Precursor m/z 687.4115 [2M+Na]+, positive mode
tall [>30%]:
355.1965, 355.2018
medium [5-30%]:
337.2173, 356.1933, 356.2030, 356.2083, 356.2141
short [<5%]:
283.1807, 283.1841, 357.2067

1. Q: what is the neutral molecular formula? C19H28N2O3
2. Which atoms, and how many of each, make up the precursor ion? C38H56N4NaO6+
3. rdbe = 7
4. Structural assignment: CCOC(=O)N1CCC(C(=O)NC(C)c2cc(C)ccc2C)CC1
5. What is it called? ethyl 4-{[1-(2,5-dimethylphenyl)ethyl]carbamoyl}piperidine-1-carboxylate
6. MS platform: Bruker timsTOF Pro 2
7. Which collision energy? 60 eV
8. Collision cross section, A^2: 256.7
